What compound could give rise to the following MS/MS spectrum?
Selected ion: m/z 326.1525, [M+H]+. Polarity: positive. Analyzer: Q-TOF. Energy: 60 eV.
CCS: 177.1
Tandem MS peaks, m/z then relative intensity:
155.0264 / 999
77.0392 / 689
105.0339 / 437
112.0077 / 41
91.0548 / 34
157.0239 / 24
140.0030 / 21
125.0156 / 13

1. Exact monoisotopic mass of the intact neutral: 325.1445
2. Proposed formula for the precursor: C17H25ClNO3+
3. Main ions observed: 155.0264 C8H8ClO+; 112.0077 C6H5Cl+; 105.0339 C7H5O+; 91.0548 C7H7+; 77.0392 C6H5+
4. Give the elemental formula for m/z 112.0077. C6H5Cl+
5. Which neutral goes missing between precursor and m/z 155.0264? C9H17NO2
6. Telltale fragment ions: 91.0548 = benzyl/tropylium; 77.0392 = phenyl
7. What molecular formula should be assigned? C17H24ClNO3
8. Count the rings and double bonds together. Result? 6
9. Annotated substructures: alcohol, methoxy, tertiary amine, benzene ring, morpholine, aryl chloride
10. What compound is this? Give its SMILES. COc1ccc(CN2CCOCC2C2CCCC2O)cc1Cl
